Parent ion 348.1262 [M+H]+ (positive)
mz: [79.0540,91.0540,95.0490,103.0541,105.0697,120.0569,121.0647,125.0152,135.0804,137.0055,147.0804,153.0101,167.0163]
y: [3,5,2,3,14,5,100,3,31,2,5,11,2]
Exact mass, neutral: 347.1191. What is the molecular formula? C18H21NO4S. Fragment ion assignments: 147.0804 C10H11O+, 135.0804 C9H11O+, 121.0647 C8H9O+, 120.0569 C8H8O+, 105.0697 C8H9+, 91.0540 C7H7+, 79.0540 C6H7+. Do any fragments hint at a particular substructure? 91.0540 = benzyl/tropylium. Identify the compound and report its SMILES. COc1ccc(C(CCO)NC(=O)c2cc3c(s2)CCOC3)cc1. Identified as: N-[3-hydroxy-1-(4-methoxyphenyl)propyl]-4H,6H,7H-thieno[3,2-c]pyran-2-carboxamide. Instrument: Orbitrap ID-X. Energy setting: NCE 60%.
